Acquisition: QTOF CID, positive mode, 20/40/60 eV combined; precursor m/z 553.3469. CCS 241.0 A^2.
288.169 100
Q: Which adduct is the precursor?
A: [2M+Na]+
Q: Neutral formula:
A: C14H23N3O2
Q: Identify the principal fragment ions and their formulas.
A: 288.169 C14H23N3NaO2+
Q: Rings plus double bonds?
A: 5
